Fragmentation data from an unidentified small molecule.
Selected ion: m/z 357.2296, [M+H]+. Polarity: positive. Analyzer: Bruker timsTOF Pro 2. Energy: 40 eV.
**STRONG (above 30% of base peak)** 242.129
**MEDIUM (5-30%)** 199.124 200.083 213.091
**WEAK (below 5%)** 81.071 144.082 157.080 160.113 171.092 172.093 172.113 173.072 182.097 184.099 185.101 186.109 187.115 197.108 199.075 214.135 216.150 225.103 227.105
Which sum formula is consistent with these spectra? C20H28N4O2
Can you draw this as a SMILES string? CCCc1c(NC(=O)NC2CCCOCC2)cnn1-c1cccc(C)c1
